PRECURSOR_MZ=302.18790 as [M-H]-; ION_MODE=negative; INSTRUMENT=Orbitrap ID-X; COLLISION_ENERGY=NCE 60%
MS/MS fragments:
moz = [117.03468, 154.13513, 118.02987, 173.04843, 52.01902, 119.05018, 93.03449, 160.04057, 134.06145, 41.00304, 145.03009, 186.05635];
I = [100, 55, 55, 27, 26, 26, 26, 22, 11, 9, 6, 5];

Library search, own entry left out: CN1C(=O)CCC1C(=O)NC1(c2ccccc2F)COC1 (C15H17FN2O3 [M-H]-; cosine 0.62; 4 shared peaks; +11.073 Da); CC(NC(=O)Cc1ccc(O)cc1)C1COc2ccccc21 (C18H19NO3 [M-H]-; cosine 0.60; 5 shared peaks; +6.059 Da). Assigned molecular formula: C17H25N3O2. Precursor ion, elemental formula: C17H24N3O2-. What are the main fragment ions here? 173.04843 C10H7NO2-, 117.03468 C8H5O-, 52.01902 C3H2N-. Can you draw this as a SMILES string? O=c1cc(NCCCNCCCN(C)C)c2ccccc2o1. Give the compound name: 4-[(3-{[3-(dimethylamino)propyl]amino}propyl)amino]-2H-chromen-2-one.
